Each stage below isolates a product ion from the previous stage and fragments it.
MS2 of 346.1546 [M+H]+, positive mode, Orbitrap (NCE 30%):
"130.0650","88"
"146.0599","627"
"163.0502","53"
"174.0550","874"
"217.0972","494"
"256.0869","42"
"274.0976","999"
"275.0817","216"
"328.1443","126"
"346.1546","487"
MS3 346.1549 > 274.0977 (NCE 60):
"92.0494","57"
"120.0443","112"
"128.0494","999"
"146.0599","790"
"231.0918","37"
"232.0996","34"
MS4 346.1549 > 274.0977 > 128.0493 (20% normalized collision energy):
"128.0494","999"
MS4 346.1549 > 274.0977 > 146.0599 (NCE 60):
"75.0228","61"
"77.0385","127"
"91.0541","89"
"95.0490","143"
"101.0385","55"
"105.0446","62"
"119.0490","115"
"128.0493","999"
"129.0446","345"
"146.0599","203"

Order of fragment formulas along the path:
C21H20N3O2+ -(C4H8O)-> C17H12N3O+ -(C8H6N2O)-> C9H6N+
C21H20N3O2+ -(C4H8O)-> C17H12N3O+ -(C8H4N2)-> C9H8NO+
Formula	C21H19N3O2
Smiles	CCC1COC(c2ccccc2NC(=O)c2ccc3ccccc3n2)=N1
